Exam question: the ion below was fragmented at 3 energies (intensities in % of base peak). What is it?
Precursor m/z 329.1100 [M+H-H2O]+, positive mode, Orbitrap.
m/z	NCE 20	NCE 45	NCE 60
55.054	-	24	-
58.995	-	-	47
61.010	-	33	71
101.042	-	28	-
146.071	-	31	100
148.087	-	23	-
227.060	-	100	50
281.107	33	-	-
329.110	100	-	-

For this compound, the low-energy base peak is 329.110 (C13H21N4O2S2+) and the high-energy base peak is 146.071 (C8H8N3+).
{"fragments": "281.107 C12H17N4O2S+; 227.060 C8H11N4O2S+; 148.087 C8H10N3+; 146.071 C8H8N3+; 101.042 C5H9S+; 61.010 C2H5S+; 58.995 C2H3S+; 55.054 C4H7+", "formula": "C13H22N4O3S2", "smiles": "CSCC(C)(O)CNc1ccc(S(=O)(=O)NCC2CC2)nn1"}
